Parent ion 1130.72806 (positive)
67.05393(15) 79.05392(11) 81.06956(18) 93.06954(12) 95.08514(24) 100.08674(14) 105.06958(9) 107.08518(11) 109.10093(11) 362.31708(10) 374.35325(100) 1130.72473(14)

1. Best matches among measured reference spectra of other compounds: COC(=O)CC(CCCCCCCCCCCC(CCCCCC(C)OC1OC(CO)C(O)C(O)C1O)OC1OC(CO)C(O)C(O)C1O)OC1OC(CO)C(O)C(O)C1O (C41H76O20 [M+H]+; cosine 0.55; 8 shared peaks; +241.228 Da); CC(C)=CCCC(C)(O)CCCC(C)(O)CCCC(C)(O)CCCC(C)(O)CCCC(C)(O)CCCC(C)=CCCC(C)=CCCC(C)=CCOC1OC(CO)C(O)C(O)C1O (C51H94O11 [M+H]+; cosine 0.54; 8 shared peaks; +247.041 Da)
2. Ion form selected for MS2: [M+H]+
3. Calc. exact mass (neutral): 1129.7237
4. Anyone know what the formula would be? C58H103N3O18
5. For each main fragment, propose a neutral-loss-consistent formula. 100.08674 C4H10N3+
6. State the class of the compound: Phenylpropanoids and polyketides > Macrolides and analogues
7. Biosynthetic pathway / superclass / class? Polyketides / Macrolides / Macrolide lactones
8. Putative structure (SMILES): OC12CC(O)C(C)CCC(O)C(C)C(O)CC(O)C(C)C=CC(O)C(C)C(=O)OC(C(C)CC(C)=CCCCCCNC(N)=NC)C(C)CCC=C(C)C(O)C(C)C(O)CC(O)CC(OC(=O)CC(=O)O)CC(CC(O)C1O)O2
9. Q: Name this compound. Guanidylfungin A
10. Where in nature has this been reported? Streptomyces hygroscopicus
11. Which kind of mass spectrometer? Orbitrap ID-X
12. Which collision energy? NCE 20/30/45/60 merged
